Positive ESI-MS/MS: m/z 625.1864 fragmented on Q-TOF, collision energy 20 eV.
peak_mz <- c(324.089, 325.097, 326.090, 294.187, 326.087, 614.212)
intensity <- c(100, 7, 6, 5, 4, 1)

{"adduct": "[2M+Na]+", "formula": "C13H19NO5S"}
